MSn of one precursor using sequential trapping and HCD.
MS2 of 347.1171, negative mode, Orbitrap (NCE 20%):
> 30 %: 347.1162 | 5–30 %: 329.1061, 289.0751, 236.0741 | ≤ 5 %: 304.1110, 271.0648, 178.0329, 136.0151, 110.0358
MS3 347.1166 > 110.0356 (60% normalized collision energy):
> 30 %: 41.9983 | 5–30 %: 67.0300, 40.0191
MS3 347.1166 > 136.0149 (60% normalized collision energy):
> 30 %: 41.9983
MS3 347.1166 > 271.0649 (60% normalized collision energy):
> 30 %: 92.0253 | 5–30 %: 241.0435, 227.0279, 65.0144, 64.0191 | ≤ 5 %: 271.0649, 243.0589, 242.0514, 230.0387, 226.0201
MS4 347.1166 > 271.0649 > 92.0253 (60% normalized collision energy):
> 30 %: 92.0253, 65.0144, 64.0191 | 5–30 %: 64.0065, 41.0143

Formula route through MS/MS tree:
C16H19N4O3S- -(C12H15NO2S)-> C4H4N3O-
C16H19N4O3S- -(C3H8O2)-> C13H11N4OS- -(C9H9NOS)-> C4H2N3-
Which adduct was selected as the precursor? [M-H]-. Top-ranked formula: C16H20N4O3S. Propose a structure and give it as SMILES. CC1(C)Cc2c(sc(NC(=O)c3ccn[nH]3)c2C(N)=O)C(C)(C)O1.
